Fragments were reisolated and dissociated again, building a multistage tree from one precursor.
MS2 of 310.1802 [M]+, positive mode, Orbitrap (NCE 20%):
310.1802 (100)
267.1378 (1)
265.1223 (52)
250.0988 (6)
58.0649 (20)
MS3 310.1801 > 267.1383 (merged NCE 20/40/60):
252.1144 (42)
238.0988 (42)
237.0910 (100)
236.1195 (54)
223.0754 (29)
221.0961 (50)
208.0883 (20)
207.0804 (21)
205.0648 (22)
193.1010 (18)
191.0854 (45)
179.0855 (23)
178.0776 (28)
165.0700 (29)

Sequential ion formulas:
C20H24NO2+ -(C2H5N)-> C18H19O2+
Formula: C20H24NO2+
Smiles: COc1cc2c3c(c1OC)-c1ccccc1CC3[N+](C)(C)CC2
Name: N-Methylnuciferine
